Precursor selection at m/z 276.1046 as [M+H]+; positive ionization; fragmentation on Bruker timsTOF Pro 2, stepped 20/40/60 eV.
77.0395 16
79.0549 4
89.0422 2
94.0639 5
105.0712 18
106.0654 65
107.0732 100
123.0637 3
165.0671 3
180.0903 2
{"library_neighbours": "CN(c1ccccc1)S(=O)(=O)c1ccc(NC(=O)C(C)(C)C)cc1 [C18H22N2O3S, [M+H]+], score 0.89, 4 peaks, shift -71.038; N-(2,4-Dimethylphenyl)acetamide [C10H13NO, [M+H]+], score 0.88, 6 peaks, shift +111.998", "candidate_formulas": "C15H17NO2S (-2.5 ppm), C8H17N7S2 (-5.0 ppm), C7H18FN3O5S (+8.0 ppm), C9H15FN5O2P (+9.4 ppm); 25 CHNOPSFCl formulas within 10 ppm", "formula": "C15H17NO2S", "precursor_ion": "C15H18NO2S+", "fragments": "107.0732 C7H9N+, 106.0654 C7H8N+, 105.0712 C8H9+", "smiles": "Cc1ccc(S(=O)(=O)Nc2ccccc2C)c(C)c1"}
